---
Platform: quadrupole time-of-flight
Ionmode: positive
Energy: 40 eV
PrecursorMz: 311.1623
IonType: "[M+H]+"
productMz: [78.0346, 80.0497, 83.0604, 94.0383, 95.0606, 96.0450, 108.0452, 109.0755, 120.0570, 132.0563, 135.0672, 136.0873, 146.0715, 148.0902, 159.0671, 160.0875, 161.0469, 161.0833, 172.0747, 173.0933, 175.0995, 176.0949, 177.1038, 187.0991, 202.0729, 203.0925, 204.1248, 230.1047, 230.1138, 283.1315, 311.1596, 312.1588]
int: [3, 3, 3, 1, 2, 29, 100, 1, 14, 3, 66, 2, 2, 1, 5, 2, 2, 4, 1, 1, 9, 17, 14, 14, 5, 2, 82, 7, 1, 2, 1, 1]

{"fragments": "204.1248 C10H14N5+, 176.0949 C8H10N5+, 135.0672 C6H7N4+, 108.0452 C6H6NO+, 96.0450 C5H6NO+", "formula": "C16H18N6O", "smiles": "Cc1c[nH]cc1C(=O)N1CCC(Nc2ccc3nccn3n2)C1"}
